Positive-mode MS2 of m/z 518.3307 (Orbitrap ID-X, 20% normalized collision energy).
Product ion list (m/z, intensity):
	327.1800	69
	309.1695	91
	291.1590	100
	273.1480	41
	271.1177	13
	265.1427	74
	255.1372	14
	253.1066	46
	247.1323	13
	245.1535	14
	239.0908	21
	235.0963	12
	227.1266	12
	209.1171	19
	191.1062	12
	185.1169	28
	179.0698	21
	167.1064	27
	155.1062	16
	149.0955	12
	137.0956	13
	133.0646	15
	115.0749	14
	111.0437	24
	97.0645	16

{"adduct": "[M+NH4]+", "neutral_mass": "500.2985", "precursor_ion": "C26H48NO9+", "fragments": "327.1800 C17H27O6+; 309.1695 C17H25O5+; 291.1590 C17H23O4+; 273.1480 C17H21O3+; 265.1427 C15H21O4+; 253.1066 C13H17O5+; 185.1169 C10H17O3+; 167.1064 C10H15O2+", "formula": "C26H44O9", "rdbe": "5", "class": "Lipids and lipid-like molecules > Fatty Acyls > Fatty acids and conjugates", "np_class": "Polyketides; Linear polyketides; Open-chain polyketides", "groups": "carboxylic acid; ester; alcohol; epoxide; long alkyl chain", "name": "Mupirocin", "smiles": "CC(=CC(=O)OCCCCCCCCC(=O)O)CC1OCC(CC2OC2C(C)C(C)O)C(O)C1O", "reported_from": "Pseudomonas fluorescens"}
